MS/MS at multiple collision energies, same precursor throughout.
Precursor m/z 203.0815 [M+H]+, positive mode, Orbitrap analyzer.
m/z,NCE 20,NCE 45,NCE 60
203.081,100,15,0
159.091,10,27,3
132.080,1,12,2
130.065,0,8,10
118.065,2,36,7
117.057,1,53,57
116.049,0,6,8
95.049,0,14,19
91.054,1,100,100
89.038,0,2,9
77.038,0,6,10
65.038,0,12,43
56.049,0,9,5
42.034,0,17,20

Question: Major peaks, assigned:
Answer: 159.091 C10H11N2+; 95.049 C6H7O+
Question: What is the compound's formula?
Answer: C11H10N2O2
Question: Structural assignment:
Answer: Cc1ccnn1-c1ccc(C(=O)O)cc1
Question: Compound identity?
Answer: 4-(5-methyl-1H-pyrazol-1-yl)benzoic acid
